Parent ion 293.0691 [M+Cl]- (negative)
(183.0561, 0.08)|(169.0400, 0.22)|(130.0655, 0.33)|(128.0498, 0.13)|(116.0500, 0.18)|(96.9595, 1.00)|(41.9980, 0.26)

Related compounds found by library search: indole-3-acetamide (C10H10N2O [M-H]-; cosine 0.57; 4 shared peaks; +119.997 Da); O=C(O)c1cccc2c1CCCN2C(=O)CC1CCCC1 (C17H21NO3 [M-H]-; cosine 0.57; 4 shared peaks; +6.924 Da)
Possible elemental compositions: C10H18F3O2P (+0.2 ppm), C9H15ClN6O (+0.4 ppm), C8H15N6O2P (+1.1 ppm), C12H16F2N2S (-2.0 ppm), C14H14N2O3 (-2.9 ppm); 11 CHNOPSFCl formulas within 5 ppm
Which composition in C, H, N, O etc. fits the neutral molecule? C14H14N2O3
Seeing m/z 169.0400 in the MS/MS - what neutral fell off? C4H9ClO2
Hallmark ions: 41.9980 = cyanate
Top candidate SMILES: Cn1cc(C(=O)NC2(C(=O)O)CC2)c2ccccc21
Instrument: Orbitrap ID-X
CE: NCE 60%
